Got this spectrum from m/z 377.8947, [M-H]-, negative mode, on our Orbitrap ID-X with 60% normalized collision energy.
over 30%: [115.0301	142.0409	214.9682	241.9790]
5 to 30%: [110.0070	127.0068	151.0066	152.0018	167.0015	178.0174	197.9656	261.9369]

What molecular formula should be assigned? C8H8Cl3N3O4S2
Proposed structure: NS(=O)(=O)c1cc2c(cc1Cl)NC(C(Cl)Cl)NS2(=O)=O
